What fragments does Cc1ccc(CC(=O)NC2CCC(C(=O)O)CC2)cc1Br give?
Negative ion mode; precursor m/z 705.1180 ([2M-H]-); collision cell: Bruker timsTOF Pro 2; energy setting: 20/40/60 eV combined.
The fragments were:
78.9189; 7 / 125.0612; 7 / 142.0881; 22 / 352.0559; 100
Ion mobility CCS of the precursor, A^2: 254.3
